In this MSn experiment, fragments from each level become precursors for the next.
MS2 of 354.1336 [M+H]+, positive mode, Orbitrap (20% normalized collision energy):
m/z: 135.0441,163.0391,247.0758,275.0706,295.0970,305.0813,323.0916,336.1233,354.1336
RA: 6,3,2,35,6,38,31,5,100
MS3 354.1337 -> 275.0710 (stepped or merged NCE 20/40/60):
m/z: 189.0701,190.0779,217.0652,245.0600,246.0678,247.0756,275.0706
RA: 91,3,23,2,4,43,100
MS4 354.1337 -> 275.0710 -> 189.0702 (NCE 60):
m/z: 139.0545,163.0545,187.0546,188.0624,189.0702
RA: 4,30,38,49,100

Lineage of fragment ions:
C20H20NO5+ -(C2H9NO2)-> C18H11O3+
1. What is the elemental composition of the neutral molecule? C20H19NO5
2. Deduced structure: CN1Cc2c(ccc3c2OCO3)C2C(O)Cc3cc4c(cc3C21)OCO4
3. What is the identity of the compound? Chelidonine
